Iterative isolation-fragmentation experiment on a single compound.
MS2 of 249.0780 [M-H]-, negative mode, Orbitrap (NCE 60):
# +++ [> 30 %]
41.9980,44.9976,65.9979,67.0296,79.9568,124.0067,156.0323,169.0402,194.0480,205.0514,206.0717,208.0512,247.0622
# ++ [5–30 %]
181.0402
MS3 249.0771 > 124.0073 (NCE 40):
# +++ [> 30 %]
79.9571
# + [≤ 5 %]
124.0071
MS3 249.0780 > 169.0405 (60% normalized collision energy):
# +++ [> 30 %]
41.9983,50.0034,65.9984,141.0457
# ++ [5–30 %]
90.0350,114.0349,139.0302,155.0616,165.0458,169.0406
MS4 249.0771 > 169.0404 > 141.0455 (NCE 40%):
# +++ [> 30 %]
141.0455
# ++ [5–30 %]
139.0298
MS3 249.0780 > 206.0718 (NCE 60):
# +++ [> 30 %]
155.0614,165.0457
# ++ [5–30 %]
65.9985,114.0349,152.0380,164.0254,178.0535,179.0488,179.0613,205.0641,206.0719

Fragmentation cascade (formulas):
C14H9N4O- -(CHNO)-> C13H8N3-
- Elemental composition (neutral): C14H10N4O
- Into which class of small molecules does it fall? Organoheterocyclic compounds > Pyridines and derivatives > Bipyridines and oligopyridines
- Enter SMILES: Cc1[nH]c(=O)c(C#N)cc1-c1ccc2nccn2c1
- Name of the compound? Olprinone
